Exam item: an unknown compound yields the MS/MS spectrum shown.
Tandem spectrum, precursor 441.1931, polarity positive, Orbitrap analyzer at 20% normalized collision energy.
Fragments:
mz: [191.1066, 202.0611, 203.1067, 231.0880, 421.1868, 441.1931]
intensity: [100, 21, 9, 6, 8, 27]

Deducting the [M+H]+ adduct from the precursor gives 441.1931 - 1.0073 = 440.1858 Da.
Against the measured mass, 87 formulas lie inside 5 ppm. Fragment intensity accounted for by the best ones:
C23H25FN4O4 -0.4 ppm, 100%
C13H29ClF4N8S -0.5 ppm, 100%
C19H29F4N2O3P +1.4 ppm, 100%
C18H26ClFN8O2 +1.6 ppm, 100%
Parsimony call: C23H25FN4O4 (-0.4 ppm, RDBE 13) beats C13H29ClF4N8S, which covers the fragments equally but needs more heteroatom kinds.
Formulas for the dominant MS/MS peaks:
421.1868 C23H25N4O4+, loss of hydrogen fluoride (FH)
231.0880 C11H11N4O2+, loss of C12H15FO2
203.1067 C13H15O2+, loss of C10H11FN4O2
202.0611 C10H8N3O2+, loss of C13H18FNO2
191.1066 C12H15O2+, loss of C11H11FN4O2
Matched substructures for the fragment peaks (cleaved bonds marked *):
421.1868 *C1(c2cc(OC)cc(OC)c2)CCN(C(=O)c2ccc(=O)n(-c3cnn(C)c3)c2)CC1
202.0611 *C(=O)c1ccc(=O)n(-c2cnn(C)c2)c1
All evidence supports C23H25FN4O4 with the connectivity COc1cc(OC)cc(C2(F)CCN(C(=O)c3ccc(=O)n(-c4cnn(C)c4)c3)CC2)c1.
